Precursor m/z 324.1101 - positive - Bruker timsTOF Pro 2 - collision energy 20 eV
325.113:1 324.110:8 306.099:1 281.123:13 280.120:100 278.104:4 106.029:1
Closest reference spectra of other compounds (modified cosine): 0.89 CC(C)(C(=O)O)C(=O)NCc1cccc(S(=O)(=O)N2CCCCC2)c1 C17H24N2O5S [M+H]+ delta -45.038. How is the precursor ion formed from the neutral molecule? [M+H]+. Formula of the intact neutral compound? C16H13N5O3. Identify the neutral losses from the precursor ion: CO2 (carbon dioxide) to 280.120, CH2O2 (formic acid (or H2O + CO)) to 278.104. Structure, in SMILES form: Cc1nc(-c2cccc(NC(=O)c3ccc(C(=O)O)nc3)c2)n[nH]1. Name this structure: 5-{[3-(5-methyl-1H-1,2,4-triazol-3-yl)phenyl]carbamoyl}pyridine-2-carboxylic acid.
